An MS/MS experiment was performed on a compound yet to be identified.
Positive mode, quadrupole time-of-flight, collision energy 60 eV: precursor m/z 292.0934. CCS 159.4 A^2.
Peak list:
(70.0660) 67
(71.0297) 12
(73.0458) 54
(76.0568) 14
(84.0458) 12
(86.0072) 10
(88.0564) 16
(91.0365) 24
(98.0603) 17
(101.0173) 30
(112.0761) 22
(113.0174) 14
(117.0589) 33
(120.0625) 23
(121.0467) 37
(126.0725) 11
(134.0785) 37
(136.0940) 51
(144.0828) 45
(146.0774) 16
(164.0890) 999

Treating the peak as [M+H]+ leaves a neutral of 292.0934 - 1.0073 = 291.0861 Da.
Mass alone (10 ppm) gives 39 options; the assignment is C11H15F2N3O2S, error +2.8 ppm, RDBE 5.
Diagnostic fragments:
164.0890 C7H12F2NO+, loss of C4H4N2OS
144.0828 C7H11FNO+, loss of C4H5FN2OS
136.0940 C6H12F2N+, loss of C5H4N2O2S
73.0458 C4H6F+, loss of C7H10FN3O2S
70.0660 C4H8N+, loss of C7H8F2N2O2S
Q: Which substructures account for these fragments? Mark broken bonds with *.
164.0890 *CN1CCOC(C)(C(F)F)C1
Correct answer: CC1(C(F)F)CN(CC(=O)Nc2nccs2)CCO1 with formula C11H15F2N3O2S
